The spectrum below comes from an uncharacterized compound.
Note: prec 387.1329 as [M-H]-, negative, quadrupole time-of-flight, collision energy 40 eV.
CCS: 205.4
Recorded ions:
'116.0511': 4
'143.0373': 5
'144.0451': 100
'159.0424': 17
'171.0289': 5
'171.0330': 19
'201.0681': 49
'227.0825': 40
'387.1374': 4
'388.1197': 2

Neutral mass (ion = [M-H]-): 387.1329 + 1.0073 = 388.1402 Da.
Mass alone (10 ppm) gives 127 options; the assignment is C21H19F3N2O2, error +0.8 ppm, RDBE 12.
What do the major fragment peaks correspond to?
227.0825 C13H11N2O2-, loss of C8H7F3
201.0681 C11H9N2O2-, loss of C10H9F3
171.0330 C10H5NO2-, loss of C11H13F3N
159.0424 C8H6F3-, loss of C13H12N2O2
144.0451 C9H6NO-, loss of C12H12F3NO
143.0373 C9H5NO-, loss of C12H13F3NO
116.0511 C8H6N-, loss of C13H12F3NO2
Conclusion: N-methyl-1-oxo-N-{1-[2-(trifluoromethyl)phenyl]propan-2-yl}-1,2-dihydroisoquinoline-4-carboxamide, C21H19F3N2O2, [nH]1cc(C(=O)N(C)C(C)Cc2ccccc2C(F)(F)F)c2ccccc2c1=O.
